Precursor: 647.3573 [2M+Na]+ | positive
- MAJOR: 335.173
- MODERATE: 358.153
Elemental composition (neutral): C19H24N2O2
Calculated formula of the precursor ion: C38H48N4NaO4+
Which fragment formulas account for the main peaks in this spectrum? 335.173 C19H24N2NaO2+
Which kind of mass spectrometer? Bruker timsTOF Pro 2
Energy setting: 20/40/60 eV combined
CCS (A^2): 256.5
